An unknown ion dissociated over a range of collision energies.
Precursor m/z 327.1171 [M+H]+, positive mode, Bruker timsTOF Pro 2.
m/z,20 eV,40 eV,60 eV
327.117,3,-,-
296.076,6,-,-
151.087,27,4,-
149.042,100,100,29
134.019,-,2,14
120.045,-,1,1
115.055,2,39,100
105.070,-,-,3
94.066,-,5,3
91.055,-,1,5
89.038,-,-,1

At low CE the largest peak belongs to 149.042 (C9H9S+); by high CE, 115.055 (C9H7+) is largest.
fragments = 151.087 C8H11N2O+; 149.042 C9H9S+; 134.019 C8H6S+; 115.055 C9H7+
formula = C18H18N2O2S
smiles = CNC(=O)c1cccc(NC(=O)C2SCCc3ccccc32)c1
